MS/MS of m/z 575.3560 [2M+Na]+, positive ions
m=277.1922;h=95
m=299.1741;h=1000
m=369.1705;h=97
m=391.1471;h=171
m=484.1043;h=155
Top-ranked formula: C16H24N2O2. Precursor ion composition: C32H48N4NaO4+. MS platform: Bruker timsTOF Pro 2. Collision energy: 20 eV. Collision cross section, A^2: 239.7.
